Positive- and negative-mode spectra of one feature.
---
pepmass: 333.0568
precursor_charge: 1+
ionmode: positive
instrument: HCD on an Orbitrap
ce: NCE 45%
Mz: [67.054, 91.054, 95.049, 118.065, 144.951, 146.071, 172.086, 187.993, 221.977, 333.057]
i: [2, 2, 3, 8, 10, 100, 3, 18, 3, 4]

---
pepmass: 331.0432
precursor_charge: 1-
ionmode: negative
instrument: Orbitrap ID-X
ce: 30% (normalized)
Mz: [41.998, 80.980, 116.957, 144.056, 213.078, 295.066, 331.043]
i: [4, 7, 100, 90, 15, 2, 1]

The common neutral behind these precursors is 332.0495 from 333.0568 as [M+H]+; 332.0505 from 331.0432 as [M-H]-.
Candidate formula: C15H13ClN4OS. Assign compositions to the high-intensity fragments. from the [M+H]+ precursor, 187.993 C7H7ClNOS+; 172.086 C10H10N3+; 146.071 C8H8N3+; 144.951 C5H2ClOS+. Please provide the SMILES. O=C(NCCn1ccc(-c2ccncc2)n1)c1ccc(Cl)s1.
